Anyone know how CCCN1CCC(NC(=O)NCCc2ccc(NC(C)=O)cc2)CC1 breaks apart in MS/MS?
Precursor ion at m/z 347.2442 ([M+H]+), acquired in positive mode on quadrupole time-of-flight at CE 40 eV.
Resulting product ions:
Abundant [over 30%]: 126.1282	169.1340
Less abundant [5 to 30%]: 84.0813	120.0813	143.1547
Low abundance [up to 5%]: 72.0816	98.0970	124.1127	162.0918
